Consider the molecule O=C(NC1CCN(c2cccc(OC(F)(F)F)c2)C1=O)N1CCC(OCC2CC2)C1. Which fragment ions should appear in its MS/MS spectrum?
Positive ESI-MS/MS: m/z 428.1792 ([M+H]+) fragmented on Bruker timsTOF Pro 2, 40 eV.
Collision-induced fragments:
> 30 %: [70.065 88.076 114.055 124.112 142.123 244.058 259.069 287.064]
Collision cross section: 208.2
